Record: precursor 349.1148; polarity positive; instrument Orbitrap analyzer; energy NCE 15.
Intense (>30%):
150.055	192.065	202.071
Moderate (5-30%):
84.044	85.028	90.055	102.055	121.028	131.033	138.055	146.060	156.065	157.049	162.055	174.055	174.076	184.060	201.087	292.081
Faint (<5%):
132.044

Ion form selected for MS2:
[M+H]+
Neutral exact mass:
348.1070
Proposed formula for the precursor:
C15H17N4O6+
What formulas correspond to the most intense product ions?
202.071 C8H12NO5+; 184.060 C8H10NO4+; 174.076 C7H12NO4+; 156.065 C7H10NO3+; 150.055 C8H8NO2+; 138.055 C7H8NO2+; 102.055 C4H8NO2+; 84.044 C4H6NO+
What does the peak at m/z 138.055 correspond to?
C7H8NO2+
Which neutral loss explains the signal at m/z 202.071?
C7H5N3O
Determine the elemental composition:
C15H16N4O6
What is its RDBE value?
10
What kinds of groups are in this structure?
carboxylic acid; amide; benzene ring
Structure, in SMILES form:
O=C(O)CCC(NC(=O)CCn1nnc2ccccc2c1=O)C(=O)O
